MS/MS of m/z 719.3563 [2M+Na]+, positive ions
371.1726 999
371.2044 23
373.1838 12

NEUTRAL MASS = 348.1838
FORMULA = C22H24N2O2
PRECURSOR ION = C44H48N4NaO4+
RDBE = 12
INSTRUMENT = Bruker timsTOF Pro 2
COLLISION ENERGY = 40 eV
CCS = 278.7
